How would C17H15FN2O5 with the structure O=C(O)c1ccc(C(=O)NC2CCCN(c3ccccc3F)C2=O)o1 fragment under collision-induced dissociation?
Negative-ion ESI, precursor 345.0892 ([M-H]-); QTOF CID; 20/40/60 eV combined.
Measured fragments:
110.039 7 C6H5FN-
134.063 4
213.068 8
233.075 9 C12H10FN2O2-
257.107 4
301.092 23
301.100 100 C16H14FN2O3-
